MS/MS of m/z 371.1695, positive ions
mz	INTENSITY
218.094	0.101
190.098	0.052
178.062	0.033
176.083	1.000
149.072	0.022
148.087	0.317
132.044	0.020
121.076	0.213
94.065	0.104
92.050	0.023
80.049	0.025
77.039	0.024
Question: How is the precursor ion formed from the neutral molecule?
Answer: [M+H]+
Question: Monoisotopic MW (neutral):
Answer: 370.1617
Question: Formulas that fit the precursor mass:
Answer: C14H31ClN4OS2 (-1.5 ppm), C17H21F3N4O2 (+1.5 ppm), C11H23F5N4O4 (-4.7 ppm), C19H28ClFN2S (-6.4 ppm), C14H25F3N4O2S (-7.6 ppm); 78 CHNOPSFCl formulas within 10 ppm
Question: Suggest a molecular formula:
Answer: C17H21F3N4O2
Question: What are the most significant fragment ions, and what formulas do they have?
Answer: 218.094 C11H12N3O2+; 148.087 C8H10N3+; 94.065 C6H8N+
Question: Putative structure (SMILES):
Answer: Cc1nc2cc(O)nn2c(C)c1CCC(=O)N1CC(C)(CC(F)(F)F)C1
Question: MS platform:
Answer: Bruker timsTOF Pro 2
Question: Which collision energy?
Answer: 60 eV
Question: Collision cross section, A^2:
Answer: 182.2
